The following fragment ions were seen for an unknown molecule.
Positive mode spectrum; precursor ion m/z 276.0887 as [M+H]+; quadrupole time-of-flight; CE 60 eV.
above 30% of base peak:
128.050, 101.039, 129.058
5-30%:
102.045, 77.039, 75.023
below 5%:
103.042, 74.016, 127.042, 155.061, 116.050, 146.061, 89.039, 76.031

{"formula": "C15H9N5O", "smiles": "c1ccc2c(-c3nc(-c4cnccn4)no3)cncc2c1"}
